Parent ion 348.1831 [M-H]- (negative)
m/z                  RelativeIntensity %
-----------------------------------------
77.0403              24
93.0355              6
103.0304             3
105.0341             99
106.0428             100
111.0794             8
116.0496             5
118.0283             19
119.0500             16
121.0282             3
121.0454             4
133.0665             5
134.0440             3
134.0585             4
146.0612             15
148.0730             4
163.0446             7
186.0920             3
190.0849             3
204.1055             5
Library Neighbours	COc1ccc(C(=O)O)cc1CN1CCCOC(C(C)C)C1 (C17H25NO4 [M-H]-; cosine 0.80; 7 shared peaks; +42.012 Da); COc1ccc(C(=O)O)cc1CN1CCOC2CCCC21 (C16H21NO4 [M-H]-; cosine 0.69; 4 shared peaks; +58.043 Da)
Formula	C19H27NO5
Precursor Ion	C19H26NO5-
Smiles	COc1ccc(C(=O)O)cc1CN1CCOCC1CC1CCOCC1
Name	4-methoxy-3-({3-[(oxan-4-yl)methyl]morpholin-4-yl}methyl)benzoic acid
Instrument	Bruker timsTOF Pro 2
Collision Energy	60 eV
Ccs	186.7
